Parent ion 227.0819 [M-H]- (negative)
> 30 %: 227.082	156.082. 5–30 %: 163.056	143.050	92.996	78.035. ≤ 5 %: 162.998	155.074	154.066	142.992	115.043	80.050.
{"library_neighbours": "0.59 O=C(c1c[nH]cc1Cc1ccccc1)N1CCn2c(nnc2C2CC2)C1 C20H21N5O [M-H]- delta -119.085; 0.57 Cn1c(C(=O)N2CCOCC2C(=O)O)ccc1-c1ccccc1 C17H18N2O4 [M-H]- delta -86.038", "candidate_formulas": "C10H16ClF3 (-0.4 ppm), C8H13ClN6 (+0.7 ppm), C8H12F4N2O (+2.6 ppm), C13H12N2O2 (-3.1 ppm), C6H9FN8O (+3.7 ppm); 6 CHNOPSFCl formulas within 5 ppm", "formula": "C13H12N2O2", "fragments": "156.082 C11H10N-; 155.074 C11H9N-; 78.035 C5H4N-", "smiles": "O=C(O)C1CC1c1cnn(-c2ccccc2)c1", "instrument": "Orbitrap ID-X, MSn scans merged into one pseudo-MS2", "collision_energy": "merged NCE 20/30/40/60"}
